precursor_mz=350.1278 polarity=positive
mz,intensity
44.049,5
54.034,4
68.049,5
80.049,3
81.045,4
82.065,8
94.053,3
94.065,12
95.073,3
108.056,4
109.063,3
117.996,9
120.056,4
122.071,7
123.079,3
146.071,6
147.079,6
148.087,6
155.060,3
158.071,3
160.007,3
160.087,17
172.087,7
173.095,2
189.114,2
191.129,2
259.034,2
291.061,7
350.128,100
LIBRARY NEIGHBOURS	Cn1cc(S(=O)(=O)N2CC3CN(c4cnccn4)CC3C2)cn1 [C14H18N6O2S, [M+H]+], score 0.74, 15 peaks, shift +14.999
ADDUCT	[M+H]+
NEUTRAL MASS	349.1209
CANDIDATE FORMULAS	C15H19N5O3S (-1.0 ppm), C10H26Cl2N5O2P (+1.2 ppm), C14H23NO7S (+2.9 ppm), C15H22ClF2N3S (+4.1 ppm); 38 CHNOPSFCl formulas within 5 ppm
FORMULA	C15H19N5O3S
FRAGMENTS	160.087 C9H10N3+, 117.996 C3H4NO2S+, 94.065 C6H8N+
SMILES	Cc1noc(C)c1S(=O)(=O)N1CC2CN(c3cnccn3)CC2C1
INSTRUMENT	Orbitrap ID-X, MSn scans merged into one pseudo-MS2
COLLISION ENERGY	merged NCE 15/20/40/60
